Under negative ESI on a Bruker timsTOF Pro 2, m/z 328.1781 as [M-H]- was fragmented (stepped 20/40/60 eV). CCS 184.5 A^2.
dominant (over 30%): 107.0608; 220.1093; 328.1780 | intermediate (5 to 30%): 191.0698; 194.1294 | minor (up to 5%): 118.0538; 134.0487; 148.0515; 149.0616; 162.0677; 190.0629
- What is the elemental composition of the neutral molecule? C17H23N5O2
- Functional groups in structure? amide, pyridine, pyrazole
- What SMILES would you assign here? CCn1nc(C)c(C(=O)N(C)CC(=O)Nc2cc(C)ccn2)c1C
